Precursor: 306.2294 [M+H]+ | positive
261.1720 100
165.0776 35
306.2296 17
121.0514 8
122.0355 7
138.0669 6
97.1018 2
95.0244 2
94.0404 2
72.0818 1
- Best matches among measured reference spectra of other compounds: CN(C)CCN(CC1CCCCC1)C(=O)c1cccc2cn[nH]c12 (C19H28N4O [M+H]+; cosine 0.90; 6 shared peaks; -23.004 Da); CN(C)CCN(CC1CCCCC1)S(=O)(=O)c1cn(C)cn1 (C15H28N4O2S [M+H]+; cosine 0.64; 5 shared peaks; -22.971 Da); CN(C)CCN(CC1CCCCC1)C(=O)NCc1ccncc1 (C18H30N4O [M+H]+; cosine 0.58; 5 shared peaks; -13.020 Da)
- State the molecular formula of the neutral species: C16H27N5O
- Which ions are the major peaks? 261.1720 C14H21N4O+, 165.0776 C7H9N4O+, 122.0355 C5H4N3O+, 121.0514 C5H5N4+
- Can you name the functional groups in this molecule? amide, tertiary amine, pyrimidine
- Putative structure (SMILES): CN(C)CCN(CC1CCCCC1)C(=O)c1cncnc1N
- Which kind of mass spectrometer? Bruker timsTOF Pro 2
- CE: stepped 20/40/60 eV
- CCS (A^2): 177.7
